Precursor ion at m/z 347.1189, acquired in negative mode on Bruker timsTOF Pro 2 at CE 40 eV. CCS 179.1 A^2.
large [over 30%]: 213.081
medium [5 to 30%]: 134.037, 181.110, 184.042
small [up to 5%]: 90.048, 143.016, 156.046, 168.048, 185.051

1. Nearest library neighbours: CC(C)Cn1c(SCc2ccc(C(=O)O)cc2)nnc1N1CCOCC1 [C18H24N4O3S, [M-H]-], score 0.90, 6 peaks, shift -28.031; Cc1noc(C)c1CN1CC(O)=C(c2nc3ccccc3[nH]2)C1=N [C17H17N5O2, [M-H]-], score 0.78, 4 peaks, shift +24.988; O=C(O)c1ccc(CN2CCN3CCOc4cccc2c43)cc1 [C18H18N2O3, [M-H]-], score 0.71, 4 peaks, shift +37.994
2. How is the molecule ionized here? [M-H]-
3. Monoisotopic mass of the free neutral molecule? 348.1256
4. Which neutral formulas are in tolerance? C12H23ClF2N2O5 (-0.5 ppm), C16H20N4O3S (+1.6 ppm), C12H24F3N2O2PS (+3.9 ppm), C15H23Cl2FN4 (-6.3 ppm); 87 CHNOPSFCl formulas within 10 ppm
5. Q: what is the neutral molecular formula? C16H20N4O3S
6. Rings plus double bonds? 9
7. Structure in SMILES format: CCn1c(SCc2cccc(C(=O)O)c2)nnc1N1CCOCC1
